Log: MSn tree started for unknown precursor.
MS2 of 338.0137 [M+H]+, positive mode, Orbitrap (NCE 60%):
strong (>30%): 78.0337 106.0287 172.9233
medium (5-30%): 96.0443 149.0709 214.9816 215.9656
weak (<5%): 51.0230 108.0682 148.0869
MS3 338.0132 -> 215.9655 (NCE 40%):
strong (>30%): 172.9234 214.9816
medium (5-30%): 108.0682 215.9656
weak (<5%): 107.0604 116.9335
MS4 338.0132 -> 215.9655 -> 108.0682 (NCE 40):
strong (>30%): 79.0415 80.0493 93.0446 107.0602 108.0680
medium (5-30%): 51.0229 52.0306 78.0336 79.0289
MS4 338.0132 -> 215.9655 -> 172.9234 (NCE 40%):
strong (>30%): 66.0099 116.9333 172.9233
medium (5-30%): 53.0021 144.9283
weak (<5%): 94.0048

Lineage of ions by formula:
C13H13BrN3O3+ -(C6H6N2O)-> C7H7BrNO2+ -(C2H5N)-> C5H2BrO2+
Predicted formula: C13H12BrN3O3. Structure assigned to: N-(2-{[(5-bromofuran-2-yl)carbonyl]amino}ethyl)pyridine-3-carboxamide. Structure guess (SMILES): O=C(NCCNC(=O)c1ccc(Br)o1)c1cccnc1.
